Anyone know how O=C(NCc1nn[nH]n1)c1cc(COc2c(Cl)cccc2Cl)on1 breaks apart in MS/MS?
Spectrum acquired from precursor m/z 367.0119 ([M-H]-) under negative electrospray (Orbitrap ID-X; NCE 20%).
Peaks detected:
41.998 (55, CNO-), 124.026 (537, C3H2N5O-), 160.956 (999, C6H3Cl2O-), 178.006 (21, C9H5ClNO-), 206.001 (69), 206.055 (80, C7H6N6O2-), 241.978 (104, C10H6Cl2NO2-), 367.012 (46, C13H9Cl2N6O3-)
